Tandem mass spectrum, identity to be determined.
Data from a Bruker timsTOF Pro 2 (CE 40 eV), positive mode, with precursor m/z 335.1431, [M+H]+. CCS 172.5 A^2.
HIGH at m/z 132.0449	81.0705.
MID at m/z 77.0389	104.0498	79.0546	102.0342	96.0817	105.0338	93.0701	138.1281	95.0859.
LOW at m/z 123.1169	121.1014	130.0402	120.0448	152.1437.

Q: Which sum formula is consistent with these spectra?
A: C17H22N2O3S
Q: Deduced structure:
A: O=S(=O)(Cc1noc2ccccc12)N1CCCC1C1CCCC1
